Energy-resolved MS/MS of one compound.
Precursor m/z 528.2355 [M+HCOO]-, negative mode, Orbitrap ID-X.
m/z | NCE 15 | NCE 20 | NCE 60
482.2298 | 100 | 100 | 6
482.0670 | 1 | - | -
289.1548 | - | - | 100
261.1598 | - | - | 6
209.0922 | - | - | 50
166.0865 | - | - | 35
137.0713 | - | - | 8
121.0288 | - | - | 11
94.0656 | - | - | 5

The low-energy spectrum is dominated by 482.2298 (C26H32N3O6-), the high-energy spectrum by 289.1548 (C16H21N2O3-).
Which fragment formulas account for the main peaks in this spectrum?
482.2298 C26H32N3O6-, 289.1548 C16H21N2O3-, 209.0922 C10H13N2O3-, 166.0865 C9H12NO2-, 121.0288 C7H5O2-
Which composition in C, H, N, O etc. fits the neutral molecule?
C26H33N3O6
Connectivity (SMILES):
CCOC(=O)c1c(C)[nH]c(C(=O)N2CCC(C(C)C(=O)NCc3ccc4c(c3)OCO4)CC2)c1C
